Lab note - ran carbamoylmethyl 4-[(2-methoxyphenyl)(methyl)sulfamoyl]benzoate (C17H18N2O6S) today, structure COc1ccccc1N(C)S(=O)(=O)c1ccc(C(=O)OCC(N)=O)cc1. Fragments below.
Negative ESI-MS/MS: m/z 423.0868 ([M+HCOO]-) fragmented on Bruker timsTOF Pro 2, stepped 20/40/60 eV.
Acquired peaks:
m/z | intensidad | asignación
76.032 | 2 | C6H4-
119.037 | 5 | 
120.022 | 11 | C7H4O2-
139.994 | 24 | C6H4O2S-
177.043 | 29 | C9H7NO3-
276.071 | 16 | C14H14NO3S-
320.061 | 26 | C15H14NO5S-
377.082 | 100 | C17H17N2O6S-
Ion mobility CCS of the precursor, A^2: 188.9
